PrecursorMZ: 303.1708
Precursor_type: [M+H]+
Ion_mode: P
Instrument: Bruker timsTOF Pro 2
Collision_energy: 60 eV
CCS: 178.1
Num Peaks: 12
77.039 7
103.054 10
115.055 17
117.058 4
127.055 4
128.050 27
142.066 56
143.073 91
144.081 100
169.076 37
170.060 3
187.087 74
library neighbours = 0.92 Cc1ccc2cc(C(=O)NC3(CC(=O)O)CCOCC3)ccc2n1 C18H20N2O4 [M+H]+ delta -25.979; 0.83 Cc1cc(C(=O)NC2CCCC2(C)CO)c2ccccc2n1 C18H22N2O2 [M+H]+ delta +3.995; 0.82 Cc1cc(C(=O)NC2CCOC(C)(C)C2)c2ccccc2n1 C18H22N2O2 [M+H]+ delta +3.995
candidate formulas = C10H22N8OS (-0.7 ppm), C17H22N2O3 (+1.6 ppm), C17H25ClF2 (+7.4 ppm); 21 CHNOPSFCl formulas within 10 ppm
formula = C17H22N2O3
precursor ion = C17H23N2O3+
fragments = 187.087 C11H11N2O+; 169.076 C11H9N2+; 144.081 C10H10N+; 143.073 C10H9N+; 142.066 C10H8N+
diagnostic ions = 77.039 = phenyl
smiles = COCC(C)(CCO)NC(=O)c1ccc2nc(C)ccc2c1
name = N-(4-hydroxy-1-methoxy-2-methylbutan-2-yl)-2-methylquinoline-6-carboxamide
